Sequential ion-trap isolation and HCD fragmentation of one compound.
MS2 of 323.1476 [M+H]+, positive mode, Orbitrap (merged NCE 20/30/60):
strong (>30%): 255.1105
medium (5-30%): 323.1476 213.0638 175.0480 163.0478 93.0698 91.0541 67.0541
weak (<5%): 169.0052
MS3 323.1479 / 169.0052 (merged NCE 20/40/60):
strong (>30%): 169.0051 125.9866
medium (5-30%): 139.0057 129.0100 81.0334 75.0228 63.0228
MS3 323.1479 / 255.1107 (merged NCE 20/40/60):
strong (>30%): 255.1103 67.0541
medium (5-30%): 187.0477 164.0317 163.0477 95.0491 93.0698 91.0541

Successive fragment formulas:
C16H18F3N4+, minus C3H4N2 gives C13H14F3N2+
{"formula": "C16H17F3N4", "smiles": "FC(F)(F)c1ccnc(N2C3CCC2CC(n2cccn2)C3)c1"}
